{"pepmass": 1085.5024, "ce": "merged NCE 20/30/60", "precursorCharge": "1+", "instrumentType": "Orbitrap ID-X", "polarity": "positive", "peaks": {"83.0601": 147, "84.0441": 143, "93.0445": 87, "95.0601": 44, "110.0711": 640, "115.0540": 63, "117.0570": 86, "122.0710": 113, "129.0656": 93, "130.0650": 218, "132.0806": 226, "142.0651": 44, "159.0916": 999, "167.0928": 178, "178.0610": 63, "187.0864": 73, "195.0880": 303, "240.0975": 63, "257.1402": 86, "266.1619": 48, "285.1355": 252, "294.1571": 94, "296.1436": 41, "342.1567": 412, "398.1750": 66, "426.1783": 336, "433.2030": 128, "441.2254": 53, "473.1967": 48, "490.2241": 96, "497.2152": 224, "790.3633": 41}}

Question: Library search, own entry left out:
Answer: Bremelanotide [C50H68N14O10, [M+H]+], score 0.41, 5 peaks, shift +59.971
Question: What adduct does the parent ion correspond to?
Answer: [M+H]+
Question: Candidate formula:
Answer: C51H68N14O11S
Question: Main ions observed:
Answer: 159.0916 C10H11N2+, 132.0806 C9H10N+, 130.0650 C9H8N+, 110.0711 C5H8N3+, 83.0601 C4H7N2+
Question: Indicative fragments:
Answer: 159.0916 = tryptophan immonium; 130.0650 = indolylmethyl (quinolinium); 110.0711 = histidine immonium
Question: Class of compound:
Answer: Organic acids and derivatives / Carboxylic acids and derivatives
Question: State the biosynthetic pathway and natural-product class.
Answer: Amino acids and Peptides / Oligopeptides / Linear peptides
Question: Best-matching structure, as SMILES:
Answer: CSCCC(NC(=O)C(Cc1ccccc1)NC(=O)C(Cc1cnc[nH]1)NC(=O)CNC(=O)C(NC(=O)C(C)NC(=O)C(Cc1c[nH]c2ccccc12)NC(=O)C(CCC(N)=O)NC(=O)C1CCC(=O)N1)C(C)C)C(N)=O
Question: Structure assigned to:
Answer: litorin
Question: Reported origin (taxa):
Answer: Litoria aurea
